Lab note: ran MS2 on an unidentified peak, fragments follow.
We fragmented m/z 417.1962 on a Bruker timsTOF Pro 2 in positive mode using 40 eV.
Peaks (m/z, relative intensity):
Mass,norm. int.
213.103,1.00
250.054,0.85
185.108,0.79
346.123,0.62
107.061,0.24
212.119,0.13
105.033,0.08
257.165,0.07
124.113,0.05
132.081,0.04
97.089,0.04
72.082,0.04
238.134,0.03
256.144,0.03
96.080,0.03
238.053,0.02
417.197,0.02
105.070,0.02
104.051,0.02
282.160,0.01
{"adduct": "[M+H]+", "precursor_ion": "C21H29N4O3S+", "formula": "C21H28N4O3S", "rdbe": "10", "groups": "amide, tertiary amine, benzene ring, pyrrolidine, pyrazole", "smiles": "Cc1cc(C)n(Cc2ccc(C(=O)NC3CS(=O)(=O)CC3N3CCCC3)cc2)n1"}
